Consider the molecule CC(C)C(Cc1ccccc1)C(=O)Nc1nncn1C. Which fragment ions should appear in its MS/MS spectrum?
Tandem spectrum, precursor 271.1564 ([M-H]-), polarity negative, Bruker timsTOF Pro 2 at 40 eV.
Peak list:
TALL (30-100%) | 97.052 [C3H5N4-], 215.120
MEDIUM (5-30%) | 97.056, 109.042, 165.077 [C7H9N4O-]
SHORT (0-5%) | 271.152
CCS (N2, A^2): 167.9
